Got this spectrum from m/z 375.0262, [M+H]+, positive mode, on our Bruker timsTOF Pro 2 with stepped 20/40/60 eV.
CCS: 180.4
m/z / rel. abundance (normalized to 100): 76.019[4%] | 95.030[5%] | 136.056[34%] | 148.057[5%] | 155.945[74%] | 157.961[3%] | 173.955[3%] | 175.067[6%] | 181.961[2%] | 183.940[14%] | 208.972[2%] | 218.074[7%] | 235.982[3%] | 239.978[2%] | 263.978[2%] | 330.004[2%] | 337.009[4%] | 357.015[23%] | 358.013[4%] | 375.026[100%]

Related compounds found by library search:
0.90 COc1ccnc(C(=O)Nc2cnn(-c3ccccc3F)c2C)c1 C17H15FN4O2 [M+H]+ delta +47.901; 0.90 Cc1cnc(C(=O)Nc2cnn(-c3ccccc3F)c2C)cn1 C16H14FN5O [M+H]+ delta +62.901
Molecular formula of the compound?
C16H12BrFN4O
Top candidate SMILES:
Cc1c(NC(=O)c2ccc(Br)cn2)cnn1-c1ccccc1F
